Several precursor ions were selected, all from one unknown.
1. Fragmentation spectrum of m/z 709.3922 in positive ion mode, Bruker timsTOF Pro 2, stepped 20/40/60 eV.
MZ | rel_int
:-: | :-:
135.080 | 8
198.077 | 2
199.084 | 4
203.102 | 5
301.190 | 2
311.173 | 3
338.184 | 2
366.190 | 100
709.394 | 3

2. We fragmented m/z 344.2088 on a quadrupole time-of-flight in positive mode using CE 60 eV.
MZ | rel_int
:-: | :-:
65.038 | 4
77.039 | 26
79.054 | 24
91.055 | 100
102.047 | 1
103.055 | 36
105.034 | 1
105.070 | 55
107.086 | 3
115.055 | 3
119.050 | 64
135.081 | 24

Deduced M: 343.2015 from 709.3922 as [2M+Na]+; 343.2015 from 344.2088 as [M+H]+.
Which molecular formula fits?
C18H25N5O2
Peak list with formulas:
from the [M+H]+ precursor, 119.050 C8H7O+, 105.070 C8H9+, 103.055 C8H7+, 91.055 C7H7+, 77.039 C6H5+
Give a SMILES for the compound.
COCc1ccc(Cn2nnnc2N2CCOCC3(CCC3)C2)cc1
